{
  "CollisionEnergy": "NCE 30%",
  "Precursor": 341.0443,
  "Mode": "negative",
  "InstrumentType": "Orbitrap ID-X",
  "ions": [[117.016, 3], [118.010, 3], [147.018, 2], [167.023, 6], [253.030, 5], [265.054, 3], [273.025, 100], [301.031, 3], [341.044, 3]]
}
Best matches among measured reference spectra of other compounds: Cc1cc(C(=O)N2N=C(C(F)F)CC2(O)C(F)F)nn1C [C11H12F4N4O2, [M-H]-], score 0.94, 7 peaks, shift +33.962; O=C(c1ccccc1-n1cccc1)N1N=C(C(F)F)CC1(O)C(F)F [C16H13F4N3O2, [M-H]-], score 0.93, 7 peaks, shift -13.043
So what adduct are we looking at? [M-H]-
Formula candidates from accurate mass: C11H16F2N2O4S2 (-1.1 ppm), C16H11ClN4O3 (-1.1 ppm), C7H17Cl2FN4O6 (+1.9 ppm), C11H11ClF4N4O2 (+2.7 ppm), C9H8ClFN10O2 (+3.4 ppm); 65 CHNOPSFCl formulas within 5 ppm
Which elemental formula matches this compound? C11H11ClF4N4O2
Identify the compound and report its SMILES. Cc1c(Cl)c(C(=O)N2N=C(C(F)F)CC2(O)C(F)F)nn1C
